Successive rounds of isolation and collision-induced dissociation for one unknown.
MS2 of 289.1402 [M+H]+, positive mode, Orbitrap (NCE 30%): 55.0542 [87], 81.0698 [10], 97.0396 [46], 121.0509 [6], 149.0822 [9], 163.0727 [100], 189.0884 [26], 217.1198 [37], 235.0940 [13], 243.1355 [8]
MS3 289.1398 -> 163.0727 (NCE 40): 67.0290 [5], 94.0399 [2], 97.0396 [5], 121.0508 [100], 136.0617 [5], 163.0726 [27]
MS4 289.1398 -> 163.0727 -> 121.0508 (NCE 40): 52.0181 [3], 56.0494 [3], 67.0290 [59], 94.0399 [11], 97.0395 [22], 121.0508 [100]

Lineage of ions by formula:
C13H17N6O2+ -(C7H10O2)-> C6H7N6+ -(CH2N2)-> C5H5N4+
formula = C13H16N6O2
smiles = CC(OCC1CC1)C(=O)Nc1ncnn1-c1ncccn1
